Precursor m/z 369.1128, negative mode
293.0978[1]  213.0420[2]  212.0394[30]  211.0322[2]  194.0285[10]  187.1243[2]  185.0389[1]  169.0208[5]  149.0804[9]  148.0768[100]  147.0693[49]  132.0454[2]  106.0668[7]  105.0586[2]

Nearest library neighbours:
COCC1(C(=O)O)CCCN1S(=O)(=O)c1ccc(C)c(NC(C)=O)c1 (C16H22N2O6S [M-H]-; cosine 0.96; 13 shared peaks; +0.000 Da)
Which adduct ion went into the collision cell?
[M-H]-
What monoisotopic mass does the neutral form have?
370.1199
Formulas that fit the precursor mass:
C16H22N2O6S (+0.6 ppm), C19H24ClFO2S (+8.4 ppm), C25H16F2O (+8.5 ppm), C18H24FO3PS (+8.9 ppm); 122 CHNOPSFCl formulas within 10 ppm
Formula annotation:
C16H22N2O6S
Which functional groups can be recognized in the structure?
carboxylic acid; amide; methoxy; sulfonamide; benzene ring; pyrrolidine
Suggested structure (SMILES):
COCC1(C(=O)O)CCCN1S(=O)(=O)c1cc(NC(C)=O)ccc1C
Instrument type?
Bruker timsTOF Pro 2
Collision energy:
40 eV
Collision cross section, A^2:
179.5
